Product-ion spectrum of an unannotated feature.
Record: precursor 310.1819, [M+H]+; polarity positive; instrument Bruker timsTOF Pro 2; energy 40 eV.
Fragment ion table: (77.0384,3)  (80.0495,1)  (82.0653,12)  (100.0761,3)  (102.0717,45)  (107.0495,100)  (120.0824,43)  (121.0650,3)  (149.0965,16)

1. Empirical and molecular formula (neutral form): C17H24FNO3
2. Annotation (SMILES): CCCOc1ccc(CCC(=O)N2CC(F)CC2CO)cc1
